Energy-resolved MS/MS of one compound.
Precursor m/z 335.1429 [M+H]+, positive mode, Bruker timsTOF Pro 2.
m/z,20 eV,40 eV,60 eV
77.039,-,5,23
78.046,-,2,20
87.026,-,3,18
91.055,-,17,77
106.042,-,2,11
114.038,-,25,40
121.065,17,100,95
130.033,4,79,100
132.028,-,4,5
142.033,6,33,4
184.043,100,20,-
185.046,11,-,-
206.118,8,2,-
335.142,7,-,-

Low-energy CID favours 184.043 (C8H10NO2S+), whereas high-energy CID favours 130.033 (C5H8NOS+).
1. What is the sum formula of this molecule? C17H22N2O3S
2. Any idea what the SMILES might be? COc1cccc(CN(C)C(=O)CCn2c(C)c(C)sc2=O)c1
